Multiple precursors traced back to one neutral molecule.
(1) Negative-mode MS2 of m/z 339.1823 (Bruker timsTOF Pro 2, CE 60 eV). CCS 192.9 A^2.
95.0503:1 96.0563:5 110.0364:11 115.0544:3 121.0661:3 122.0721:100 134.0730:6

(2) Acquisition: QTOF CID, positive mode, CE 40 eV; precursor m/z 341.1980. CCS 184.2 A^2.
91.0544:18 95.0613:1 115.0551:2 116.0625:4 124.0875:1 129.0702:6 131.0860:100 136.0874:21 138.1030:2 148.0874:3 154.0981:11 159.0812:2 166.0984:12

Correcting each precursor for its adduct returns 340.1896 from 339.1823 as [M-H]-; 340.1907 from 341.1980 as [M+H]+.
Formula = C19H24N4O2
Fragments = from the [M-H]- precursor, 134.0730 C7H8N3-, 122.0721 C6H8N3-, 115.0544 C9H7-, 110.0364 C4H4N3O-, 96.0563 C4H6N3-
Smiles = c1cccc(C2(C(=O)NCC3CCOC3c3nnc(C)[nH]3)CC2)c1C
Name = N-{[(2S,3S)-2-(5-methyl-4H-1,2,4-triazol-3-yl)oxolan-3-yl]methyl}-1-(2-methylphenyl)cyclopropane-1-carboxamide
